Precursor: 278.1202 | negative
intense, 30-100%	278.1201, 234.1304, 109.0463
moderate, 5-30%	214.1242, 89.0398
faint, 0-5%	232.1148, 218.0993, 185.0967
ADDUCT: [M-H]-
FORMULA: C15H18FNO3
FRAGMENTS: 234.1304 C14H17FNO-; 109.0463 C7H6F-; 89.0398 C7H5-
RDBE: 7
SMILES: Cc1c(F)cccc1C(=O)N1CCC(C(=O)O)C(C)C1
NAME: rac-(3R,4R)-1-(3-fluoro-2-methylbenzoyl)-3-methylpiperidine-4-carboxylic acid
INSTRUMENT: Bruker timsTOF Pro 2
COLLISION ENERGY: stepped 20/40/60 eV
CCS: 169.1
